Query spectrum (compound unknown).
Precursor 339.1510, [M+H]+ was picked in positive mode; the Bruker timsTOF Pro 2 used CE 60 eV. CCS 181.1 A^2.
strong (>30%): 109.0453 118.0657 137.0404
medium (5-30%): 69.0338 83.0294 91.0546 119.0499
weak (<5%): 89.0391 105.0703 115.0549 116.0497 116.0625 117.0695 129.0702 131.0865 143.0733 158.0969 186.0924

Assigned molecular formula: C20H19FN2O2. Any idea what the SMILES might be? Cc1ccc(-c2nc(CCNC(=O)c3ccc(C)cc3F)co2)cc1.
